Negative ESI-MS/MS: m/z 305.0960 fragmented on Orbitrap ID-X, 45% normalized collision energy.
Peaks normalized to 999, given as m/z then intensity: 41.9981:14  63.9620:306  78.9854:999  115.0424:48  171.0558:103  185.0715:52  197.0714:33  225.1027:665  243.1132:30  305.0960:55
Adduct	[M-H]-
Formula	C15H18N2O3S
Smiles	CS(=O)(=O)C1CCCN(C(=O)c2ccc3cc[nH]c3c2)C1
